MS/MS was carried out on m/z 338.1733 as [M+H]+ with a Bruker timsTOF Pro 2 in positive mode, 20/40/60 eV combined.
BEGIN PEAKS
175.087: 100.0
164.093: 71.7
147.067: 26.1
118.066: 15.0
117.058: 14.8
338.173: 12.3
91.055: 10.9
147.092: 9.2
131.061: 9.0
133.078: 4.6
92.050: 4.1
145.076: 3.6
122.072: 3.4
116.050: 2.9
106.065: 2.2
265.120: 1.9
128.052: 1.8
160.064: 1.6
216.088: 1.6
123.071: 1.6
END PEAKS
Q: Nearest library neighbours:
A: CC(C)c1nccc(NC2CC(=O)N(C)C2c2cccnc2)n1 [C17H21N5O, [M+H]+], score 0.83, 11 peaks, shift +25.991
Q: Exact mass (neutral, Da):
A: 337.1651
Q: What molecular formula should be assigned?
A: C17H19N7O
Q: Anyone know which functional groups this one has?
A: lactam, pyridine, pyrazole, pyrimidine
Q: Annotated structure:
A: Cc1nc(NC2CC(=O)N(C)C2c2cccnc2)c2cnn(C)c2n1
Q: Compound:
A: (4R,5S)-4-({1,6-dimethyl-1H-pyrazolo[3,4-d]pyrimidin-4-yl}amino)-1-methyl-5-(pyridin-3-yl)pyrrolidin-2-one
